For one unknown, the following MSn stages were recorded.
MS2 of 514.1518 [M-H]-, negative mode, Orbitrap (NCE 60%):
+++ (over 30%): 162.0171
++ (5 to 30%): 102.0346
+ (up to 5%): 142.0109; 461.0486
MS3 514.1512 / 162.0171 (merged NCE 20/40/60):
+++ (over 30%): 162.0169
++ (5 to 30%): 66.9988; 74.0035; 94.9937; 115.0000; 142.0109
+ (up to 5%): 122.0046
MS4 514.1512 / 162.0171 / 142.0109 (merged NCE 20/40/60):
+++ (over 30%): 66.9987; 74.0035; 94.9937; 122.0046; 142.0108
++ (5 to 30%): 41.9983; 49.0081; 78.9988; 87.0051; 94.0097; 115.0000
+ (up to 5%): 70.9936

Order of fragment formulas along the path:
C27H24ClF3N3O2-, minus C21H21ClN2O gives C6H3F3NO-, minus FH gives C6H2F2NO-
{"formula": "C27H25ClF3N3O2", "class": "Phenylpropanoids and polyketides / Stilbenes", "smiles": "CC(NC(=O)C(C)(C)Oc1ccc(C(F)(F)F)cn1)C(Cc1ccc(Cl)cc1)c1cccc(C#N)c1"}
